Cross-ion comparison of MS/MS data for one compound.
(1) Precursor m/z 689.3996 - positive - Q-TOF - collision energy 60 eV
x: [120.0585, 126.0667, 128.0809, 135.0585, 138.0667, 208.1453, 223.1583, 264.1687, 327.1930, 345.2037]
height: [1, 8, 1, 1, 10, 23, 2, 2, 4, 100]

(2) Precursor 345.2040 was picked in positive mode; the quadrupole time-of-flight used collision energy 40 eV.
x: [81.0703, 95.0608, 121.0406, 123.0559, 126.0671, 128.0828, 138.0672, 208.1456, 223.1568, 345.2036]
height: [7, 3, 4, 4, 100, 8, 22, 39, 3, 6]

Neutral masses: 344.1962 from 689.3996 as [2M+H]+, 344.1967 from 345.2040 as [M+H]+.
Q: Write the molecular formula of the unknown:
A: C17H24N6O2
Q: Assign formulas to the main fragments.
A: from the [M+H]+ precursor, 208.1456 C11H18N3O+; 138.0672 C6H8N3O+; 128.0828 C5H10N3O+; 126.0671 C5H8N3O+; 81.0703 C6H9+
Q: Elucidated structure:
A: Cc1cc(C(=O)NC2CCCCC2Cc2nn(C)c(=O)n2C)cnn1
